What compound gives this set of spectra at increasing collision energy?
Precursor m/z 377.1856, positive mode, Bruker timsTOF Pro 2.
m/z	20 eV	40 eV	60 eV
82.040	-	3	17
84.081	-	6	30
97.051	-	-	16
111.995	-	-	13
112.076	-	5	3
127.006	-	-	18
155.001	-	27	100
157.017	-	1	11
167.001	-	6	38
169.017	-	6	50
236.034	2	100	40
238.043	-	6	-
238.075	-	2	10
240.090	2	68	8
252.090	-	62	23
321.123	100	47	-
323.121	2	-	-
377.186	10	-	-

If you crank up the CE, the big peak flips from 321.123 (C14H18ClN6O+) to 155.001 (C6H4ClN2O+).
Adduct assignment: [M+H]+. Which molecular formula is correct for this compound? C18H25ClN6O. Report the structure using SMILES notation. CC(C)(C)n1ncnc1CNc1ncc(C(=O)N2CCCCC2)cc1Cl. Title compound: N-[(1-tert-butyl-1H-1,2,4-triazol-5-yl)methyl]-3-chloro-5-(piperidine-1-carbonyl)pyridin-2-amine.
